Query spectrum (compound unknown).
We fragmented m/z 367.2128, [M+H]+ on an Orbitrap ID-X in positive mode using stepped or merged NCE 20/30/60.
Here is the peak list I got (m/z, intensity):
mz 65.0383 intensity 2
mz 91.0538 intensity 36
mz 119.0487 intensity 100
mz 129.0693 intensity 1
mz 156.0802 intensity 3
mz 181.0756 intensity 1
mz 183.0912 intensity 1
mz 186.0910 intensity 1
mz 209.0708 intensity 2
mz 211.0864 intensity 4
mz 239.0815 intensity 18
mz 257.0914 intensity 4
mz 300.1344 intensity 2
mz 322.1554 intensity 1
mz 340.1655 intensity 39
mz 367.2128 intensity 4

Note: [M+H]+ assumed; M = 367.2128 - 1.0073 = 366.2055 Da.
Even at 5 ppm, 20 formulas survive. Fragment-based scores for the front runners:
C21H26N4O2 -0.1 ppm, 79%
C18H27FN4O3 -3.3 ppm, 67%
C14H23FN10O +4.1 ppm, 67%
C19H31N2O3P -4.7 ppm, 67%
We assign C21H26N4O2, which fits the MS/MS peaks best (-0.1 ppm; RDBE = 11).
Top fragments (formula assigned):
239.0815 C14H11N2O2+, loss of C7H16N2
211.0864 C13H11N2O+, loss of C8H16N2O
156.0802 C11H10N+, loss of C10H17N3O2
119.0487 C8H7O+, loss of C13H20N4O
91.0538 C7H7+, loss of C14H20N4O2; benzyl/tropylium
What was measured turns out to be CCNC(=O)c1ccc(NCc2cccc(C(=O)N3CCCCC3)c2)nc1, i.e. C21H26N4O2.
